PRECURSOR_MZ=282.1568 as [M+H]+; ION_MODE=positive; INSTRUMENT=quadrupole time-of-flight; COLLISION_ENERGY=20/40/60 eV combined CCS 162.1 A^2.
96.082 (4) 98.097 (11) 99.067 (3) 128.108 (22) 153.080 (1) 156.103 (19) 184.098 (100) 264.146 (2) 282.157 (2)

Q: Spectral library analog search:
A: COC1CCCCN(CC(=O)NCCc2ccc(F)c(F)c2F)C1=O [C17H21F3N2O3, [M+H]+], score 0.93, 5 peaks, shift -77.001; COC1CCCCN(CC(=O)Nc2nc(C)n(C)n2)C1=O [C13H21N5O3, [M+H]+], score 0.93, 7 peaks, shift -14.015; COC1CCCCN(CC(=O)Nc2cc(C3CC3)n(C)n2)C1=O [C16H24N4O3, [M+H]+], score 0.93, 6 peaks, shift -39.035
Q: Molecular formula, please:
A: C12H19N5O3
Q: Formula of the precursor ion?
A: C12H20N5O3+
Q: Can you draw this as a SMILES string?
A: COC1CCCCN(CC(=O)Nc2ncnn2C)C1=O
Q: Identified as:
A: 2-(3-methoxy-2-oxoazepan-1-yl)-N-(1-methyl-1H-1,2,4-triazol-5-yl)acetamide
